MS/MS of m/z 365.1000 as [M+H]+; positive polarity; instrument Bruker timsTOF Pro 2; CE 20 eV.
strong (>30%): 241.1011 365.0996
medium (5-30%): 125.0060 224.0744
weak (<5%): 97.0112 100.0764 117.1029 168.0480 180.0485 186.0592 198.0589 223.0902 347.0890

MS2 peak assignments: 241.1011 C11H17N2O2S+, 224.0744 C11H14NO2S+, 168.0480 C8H10NOS+, 125.0060 C6H5OS+, 100.0764 C5H10NO+. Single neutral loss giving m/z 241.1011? C6H4OS. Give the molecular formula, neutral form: C17H20N2O3S2. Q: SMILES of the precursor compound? O=C(Cc1cccs1)NCC1CN(C(=O)Cc2cccs2)CCO1.
